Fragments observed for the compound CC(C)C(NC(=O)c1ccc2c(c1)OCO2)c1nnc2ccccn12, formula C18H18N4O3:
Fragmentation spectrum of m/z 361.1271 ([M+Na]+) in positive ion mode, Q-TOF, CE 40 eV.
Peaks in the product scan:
STRONG [> 30 %]: [120.044, 180.102]
MEDIUM [5–30 %]: [138.055]
WEAK [≤ 5 %]: [92.050, 146.059, 150.092, 151.098, 162.055]
Collision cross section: 191.2
